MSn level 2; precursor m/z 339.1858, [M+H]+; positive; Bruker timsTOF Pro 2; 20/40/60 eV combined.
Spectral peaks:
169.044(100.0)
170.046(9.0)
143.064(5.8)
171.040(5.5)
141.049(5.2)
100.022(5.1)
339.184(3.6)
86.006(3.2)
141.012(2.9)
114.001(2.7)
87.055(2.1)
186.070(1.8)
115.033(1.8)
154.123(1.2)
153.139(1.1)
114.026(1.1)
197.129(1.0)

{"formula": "C16H26N4O2S", "smiles": "C1CCC(CC(=O)NCCNC(=O)c2sc(NCC)nc2C)C1"}
